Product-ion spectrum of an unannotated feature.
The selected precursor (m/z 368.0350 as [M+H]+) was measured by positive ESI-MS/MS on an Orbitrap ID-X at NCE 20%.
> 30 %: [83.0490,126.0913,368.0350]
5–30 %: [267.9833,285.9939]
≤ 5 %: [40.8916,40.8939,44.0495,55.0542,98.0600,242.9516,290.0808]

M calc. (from [M+H]+): 368.0350 - 1.0073 = 367.0277 Da
The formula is C13H14BrN5O3 (-0.8 ppm, RDBE 9).
How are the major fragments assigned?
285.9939 C8H9BrN5O2+, loss of C5H6O
267.9833 C8H7BrN5O+, loss of C5H8O2
126.0913 C7H12NO+, loss of C6H3BrN4O2
83.0490 C5H7O+, loss of C8H8BrN5O2
55.0542 C4H7+, loss of C9H8BrN5O3
So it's O=C(c1nc2ncc(Br)cn2n1)N1CCOCC12CCOC2, which fits C13H14BrN5O3.
